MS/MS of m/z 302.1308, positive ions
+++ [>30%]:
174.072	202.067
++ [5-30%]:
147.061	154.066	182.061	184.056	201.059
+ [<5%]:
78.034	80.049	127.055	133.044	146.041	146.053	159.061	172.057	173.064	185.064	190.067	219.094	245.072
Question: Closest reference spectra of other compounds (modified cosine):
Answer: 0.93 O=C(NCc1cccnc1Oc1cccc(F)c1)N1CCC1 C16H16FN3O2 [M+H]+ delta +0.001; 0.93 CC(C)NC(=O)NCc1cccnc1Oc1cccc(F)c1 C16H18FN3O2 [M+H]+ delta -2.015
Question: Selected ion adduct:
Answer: [M+H]+
Question: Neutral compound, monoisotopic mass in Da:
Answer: 301.1227
Question: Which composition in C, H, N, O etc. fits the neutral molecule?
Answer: C16H16FN3O2
Question: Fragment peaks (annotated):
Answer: 202.067 C12H9FNO+; 201.059 C12H8FNO+; 185.064 C12H8FN+; 184.056 C12H7FN+; 174.072 C11H9FN+
Question: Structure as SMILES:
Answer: O=C(NCc1cccnc1Oc1cccc(F)c1)NC1CC1
Question: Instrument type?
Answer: Bruker timsTOF Pro 2
Question: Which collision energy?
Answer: 40 eV
Question: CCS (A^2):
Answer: 170.5
